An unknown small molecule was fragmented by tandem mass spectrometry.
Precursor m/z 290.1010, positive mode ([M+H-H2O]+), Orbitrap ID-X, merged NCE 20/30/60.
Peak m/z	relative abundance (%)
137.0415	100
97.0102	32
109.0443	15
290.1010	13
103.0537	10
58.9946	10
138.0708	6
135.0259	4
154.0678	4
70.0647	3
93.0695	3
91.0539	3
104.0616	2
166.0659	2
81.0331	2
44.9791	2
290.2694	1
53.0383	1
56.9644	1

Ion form [M+H-H2O]+; neutral M computed as 290.1010 + 17.0033 = 307.1043.
Elemental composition C16H18FNO2S (+0.2 ppm, RDBE 8), picked from 19 formulas within 5 ppm.
Annotated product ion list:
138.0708 C8H9FN+, loss of C8H8OS
137.0415 C8H9S+, loss of C8H8FNO
109.0443 C7H6F+, loss of C9H11NOS; fluorobenzyl
103.0537 C8H7+, loss of C8H10FNOS
97.0102 C5H5S+, loss of C11H12FNO
Substructure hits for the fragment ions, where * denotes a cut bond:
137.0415 *CC(*)(C)Cc1ccsc1
109.0443 *Cc1ccc(F)cc1
97.0102 *Cc1ccsc1
Output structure CC(O)(CNC(=O)Cc1ccc(F)cc1)Cc1ccsc1, formula C16H18FNO2S.
Isomers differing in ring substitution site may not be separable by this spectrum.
